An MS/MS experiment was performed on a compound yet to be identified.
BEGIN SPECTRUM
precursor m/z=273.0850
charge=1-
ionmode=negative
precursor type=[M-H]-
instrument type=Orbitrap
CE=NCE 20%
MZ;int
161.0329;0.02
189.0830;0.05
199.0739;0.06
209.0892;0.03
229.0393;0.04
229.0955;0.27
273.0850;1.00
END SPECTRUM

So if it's [M-H]-, the molecule itself is 273.0850 + 1.0073 = 274.0923 Da.
The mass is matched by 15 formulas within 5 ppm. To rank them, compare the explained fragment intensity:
C12H13F3N2O2 -2.3 ppm, 91%
C7H19FN4O2S2 -3.9 ppm, 77%
C10H10N8O2 -1.4 ppm, 74%
C7H19N2O7P -2.6 ppm, 74%
The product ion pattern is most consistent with C12H13F3N2O2 (mass error -2.3 ppm, RDBE 6).
Taking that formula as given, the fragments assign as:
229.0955 C11H12F3N2-, loss of carbon dioxide (CO2)
209.0892 C11H11F2N2-, loss of CHFO2
189.0830 C11H10FN2-, loss of CH2F2O2
Observed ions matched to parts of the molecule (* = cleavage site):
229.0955 *C1CCN(c2ccc(C(F)(F)F)cn2)CC1
What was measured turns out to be O=C(O)C1CCN(c2ccc(C(F)(F)F)cn2)CC1, i.e. C12H13F3N2O2.
